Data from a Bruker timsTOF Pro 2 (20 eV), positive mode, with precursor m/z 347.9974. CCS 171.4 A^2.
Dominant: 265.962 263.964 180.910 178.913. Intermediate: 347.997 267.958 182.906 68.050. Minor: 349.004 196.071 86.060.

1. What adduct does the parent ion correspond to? [M+H]+
2. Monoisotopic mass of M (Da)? 346.9898
3. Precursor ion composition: C12H12Cl2N3O3S+
4. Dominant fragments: 263.964 C9H8Cl2NO2S+, 178.913 C5HCl2OS+, 68.050 C4H6N+
5. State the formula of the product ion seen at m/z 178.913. C5HCl2OS+
6. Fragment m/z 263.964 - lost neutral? C3H4N2O
7. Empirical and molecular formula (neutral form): C12H11Cl2N3O3S
8. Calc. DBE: 8
9. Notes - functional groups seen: amide; alcohol; pyrrolidine; thiophene; aryl chloride
10. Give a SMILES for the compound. Cc1noc(C2CC(O)CN2C(=O)c2cc(Cl)sc2Cl)n1
